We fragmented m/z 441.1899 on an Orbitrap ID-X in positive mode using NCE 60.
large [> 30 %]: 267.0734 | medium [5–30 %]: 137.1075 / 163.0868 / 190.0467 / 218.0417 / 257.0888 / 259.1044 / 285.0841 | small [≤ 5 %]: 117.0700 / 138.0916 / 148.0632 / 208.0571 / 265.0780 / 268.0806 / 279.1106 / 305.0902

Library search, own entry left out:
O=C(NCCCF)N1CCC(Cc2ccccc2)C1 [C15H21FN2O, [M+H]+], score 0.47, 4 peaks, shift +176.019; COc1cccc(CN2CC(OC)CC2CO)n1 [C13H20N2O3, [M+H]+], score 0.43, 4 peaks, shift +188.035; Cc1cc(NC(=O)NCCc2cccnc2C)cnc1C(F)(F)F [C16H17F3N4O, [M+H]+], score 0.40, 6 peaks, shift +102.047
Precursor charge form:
[M+H]+
Candidate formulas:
C19H29N4O6P (+0.3 ppm), C24H23F3N4O (+0.5 ppm), C23H27F3O5 (+3.6 ppm); 95 CHNOPSFCl formulas within 5 ppm
Candidate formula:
C24H23F3N4O
Title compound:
Nav1.1 activator 1
Structure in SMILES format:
CC(C)c1ccc(NC(=O)c2c(-c3cc(F)ccc3F)ccnc2N2CCC(F)C2)cn1
